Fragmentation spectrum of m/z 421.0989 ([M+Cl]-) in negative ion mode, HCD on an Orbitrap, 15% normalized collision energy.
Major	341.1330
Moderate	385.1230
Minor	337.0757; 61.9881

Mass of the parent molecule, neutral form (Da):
386.1300
Candidate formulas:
C9H22ClF3N6O5 (+0.7 ppm), C14H23N6O3PS (+1.3 ppm), C20H22N2O4S (-1.4 ppm), C20H25ClF2OS (+3.2 ppm), C20H20ClFN4O (-3.8 ppm); 74 CHNOPSFCl formulas within 5 ppm
Neutral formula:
C20H22N2O4S
Q: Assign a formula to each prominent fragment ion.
385.1230 C20H21N2O4S-, 341.1330 C19H21N2O2S-
Enter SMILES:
O=C(O)c1ccc(C(=O)NC2CCN(C(=O)CCc3ccccc3)CC2)s1
